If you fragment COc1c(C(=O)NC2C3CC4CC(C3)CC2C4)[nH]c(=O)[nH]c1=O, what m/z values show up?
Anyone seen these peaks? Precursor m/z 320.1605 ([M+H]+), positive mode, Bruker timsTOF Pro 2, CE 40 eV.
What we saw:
135.117: 100 = C10H15+
93.070: 9 = C7H9+
107.086: 8 = C8H11+
79.055: 5 = C6H7+
CCS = 176.6
